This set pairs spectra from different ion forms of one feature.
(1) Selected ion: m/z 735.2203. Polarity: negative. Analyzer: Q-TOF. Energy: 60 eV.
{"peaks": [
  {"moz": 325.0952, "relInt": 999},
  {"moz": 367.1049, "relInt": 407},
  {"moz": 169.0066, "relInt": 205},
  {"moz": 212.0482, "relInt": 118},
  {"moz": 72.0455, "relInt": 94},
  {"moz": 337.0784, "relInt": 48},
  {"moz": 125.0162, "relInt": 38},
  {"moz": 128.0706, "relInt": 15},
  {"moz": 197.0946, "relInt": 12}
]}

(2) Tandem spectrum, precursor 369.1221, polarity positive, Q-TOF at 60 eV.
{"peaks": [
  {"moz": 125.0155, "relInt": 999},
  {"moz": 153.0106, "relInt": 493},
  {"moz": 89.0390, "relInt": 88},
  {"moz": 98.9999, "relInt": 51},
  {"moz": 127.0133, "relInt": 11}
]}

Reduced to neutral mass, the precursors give 368.1138 from 735.2203 as [2M-H]-, 368.1148 from 369.1221 as [M+H]+.
1. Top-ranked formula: C17H21ClN2O5
2. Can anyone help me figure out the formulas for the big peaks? from the [2M-H]- precursor, 325.0952 C15H18ClN2O4-, 212.0482 C10H11ClNO2-, 125.0162 C7H6Cl-, 72.0455 C3H6NO-
3. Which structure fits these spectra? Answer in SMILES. O=C(c1cccc(Cl)c1C)N1CCOC(CN(CC(=O)O)C(C)=O)C1
4. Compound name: 2-(N-{[4-(3-chloro-2-methylbenzoyl)morpholin-2-yl]methyl}acetamido)acetic acid
